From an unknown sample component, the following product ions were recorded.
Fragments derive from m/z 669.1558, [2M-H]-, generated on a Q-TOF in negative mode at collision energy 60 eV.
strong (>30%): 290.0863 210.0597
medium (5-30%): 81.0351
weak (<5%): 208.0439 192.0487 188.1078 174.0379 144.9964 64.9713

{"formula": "C16H17NO5S", "smiles": "Cc1oc(C(=O)O)cc1S(=O)(=O)NC(c1ccccc1)C1CC1"}
